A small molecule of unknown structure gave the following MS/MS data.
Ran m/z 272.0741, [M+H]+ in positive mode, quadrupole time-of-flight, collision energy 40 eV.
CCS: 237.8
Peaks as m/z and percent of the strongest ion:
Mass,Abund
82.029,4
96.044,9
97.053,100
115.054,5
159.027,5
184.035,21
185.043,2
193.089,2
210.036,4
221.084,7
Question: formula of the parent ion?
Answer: C15H14NO2S+
Question: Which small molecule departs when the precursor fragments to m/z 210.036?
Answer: C2H6O2
Question: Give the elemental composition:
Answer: C15H13NO2S
Question: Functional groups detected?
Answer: benzene ring
Question: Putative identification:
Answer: 5-methyl-2-[(naphthalene-2-sulfinyl)methyl]-1,3-oxazole
Question: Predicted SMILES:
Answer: Cc1cnc(CS(=O)c2ccc3ccccc3c2)o1
